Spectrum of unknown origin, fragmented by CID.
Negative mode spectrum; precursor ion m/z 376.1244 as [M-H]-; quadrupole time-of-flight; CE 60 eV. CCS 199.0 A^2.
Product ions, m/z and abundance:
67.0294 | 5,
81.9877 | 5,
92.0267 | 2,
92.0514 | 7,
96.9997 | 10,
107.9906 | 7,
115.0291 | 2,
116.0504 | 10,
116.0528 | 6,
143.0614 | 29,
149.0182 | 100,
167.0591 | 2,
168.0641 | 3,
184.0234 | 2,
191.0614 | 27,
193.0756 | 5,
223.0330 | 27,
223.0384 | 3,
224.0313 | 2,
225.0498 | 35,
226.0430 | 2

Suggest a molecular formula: C20H19N5OS
What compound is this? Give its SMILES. c1ccc(-c2nn(-c3ccccc3)cc2C(=O)NCCCn2ccnc2)s1
